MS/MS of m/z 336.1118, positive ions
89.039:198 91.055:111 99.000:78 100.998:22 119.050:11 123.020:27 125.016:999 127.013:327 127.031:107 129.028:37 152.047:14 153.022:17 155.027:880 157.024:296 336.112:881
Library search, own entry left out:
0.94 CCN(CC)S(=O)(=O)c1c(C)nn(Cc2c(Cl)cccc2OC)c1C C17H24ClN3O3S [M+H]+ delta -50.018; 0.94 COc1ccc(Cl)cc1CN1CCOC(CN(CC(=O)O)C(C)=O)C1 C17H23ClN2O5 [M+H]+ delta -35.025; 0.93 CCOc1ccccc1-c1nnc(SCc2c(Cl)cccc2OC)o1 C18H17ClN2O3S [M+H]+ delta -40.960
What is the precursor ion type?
[M+H]+
Composition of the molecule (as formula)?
C16H18ClN3O3
Fragment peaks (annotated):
155.027 C8H8ClO+, 127.031 C7H8Cl+, 125.016 C7H6Cl+, 99.000 C5H4Cl+, 91.055 C7H7+, 89.039 C7H5+
What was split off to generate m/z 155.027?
C8H11N3O2
Class-specific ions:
125.016 = chlorobenzyl, 91.055 = benzyl/tropylium
Identify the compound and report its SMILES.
c1c(Cl)ccc(OC)c1CNC(=O)c1ccc(=O)n(CCC)n1
Instrument:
Bruker timsTOF Pro 2
Energy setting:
20/40/60 eV combined
Collision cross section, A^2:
185.6
